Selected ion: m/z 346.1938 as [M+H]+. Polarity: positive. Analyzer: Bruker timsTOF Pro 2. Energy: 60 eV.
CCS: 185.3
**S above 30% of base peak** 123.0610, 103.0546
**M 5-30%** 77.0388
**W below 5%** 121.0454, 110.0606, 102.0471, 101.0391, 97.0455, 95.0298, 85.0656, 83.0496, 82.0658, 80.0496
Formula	C19H24FN3O2
Smiles	COC1(c2nc(C3CC3)no2)CCN(C(C)c2ccccc2F)CC1
